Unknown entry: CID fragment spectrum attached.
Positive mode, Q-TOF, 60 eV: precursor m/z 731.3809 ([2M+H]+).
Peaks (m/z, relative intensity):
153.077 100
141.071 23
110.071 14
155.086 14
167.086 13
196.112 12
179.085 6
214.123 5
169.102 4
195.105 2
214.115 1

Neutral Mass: 365.1852
Precursor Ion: C40H47N10O4+
Fragments: 153.077 C6H9N4O+, 141.071 C11H9+, 110.071 C5H8N3+
Formula: C20H23N5O2
Rdbe: 12
Groups: urea, benzene ring
Smiles: C1C(OCc2cccc3ccccc23)CN1C(=O)NC(C)c1nncn1C
